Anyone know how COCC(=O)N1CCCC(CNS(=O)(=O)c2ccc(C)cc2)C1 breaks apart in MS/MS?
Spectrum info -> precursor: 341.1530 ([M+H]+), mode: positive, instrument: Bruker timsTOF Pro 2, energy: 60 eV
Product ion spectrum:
m/z: 139.021; rel: 3
m/z: 125.108; rel: 2
m/z: 110.096; rel: 6
m/z: 108.082; rel: 7
m/z: 98.097; rel: 3
m/z: 96.081; rel: 13
m/z: 94.065; rel: 8
m/z: 91.055; rel: 100
m/z: 84.081; rel: 6
m/z: 82.065; rel: 7
m/z: 81.057; rel: 2
m/z: 80.050; rel: 4
m/z: 77.039; rel: 2
m/z: 70.066; rel: 2
m/z: 65.039; rel: 6
CCS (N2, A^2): 177.2
